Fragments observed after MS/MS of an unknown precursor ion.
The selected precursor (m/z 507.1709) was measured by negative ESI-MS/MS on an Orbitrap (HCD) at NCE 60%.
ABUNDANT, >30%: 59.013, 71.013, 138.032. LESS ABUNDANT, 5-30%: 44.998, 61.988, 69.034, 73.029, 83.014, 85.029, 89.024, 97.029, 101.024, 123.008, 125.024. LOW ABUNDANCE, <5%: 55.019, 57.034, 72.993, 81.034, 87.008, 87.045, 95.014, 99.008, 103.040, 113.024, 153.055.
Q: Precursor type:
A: [M+HCOO]-
Q: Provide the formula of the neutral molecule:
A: C20H30O12
Q: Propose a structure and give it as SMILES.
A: COc1ccc(OC2OC(COC3OC(C)C(O)C(O)C3O)C(O)C(O)C2O)cc1OC
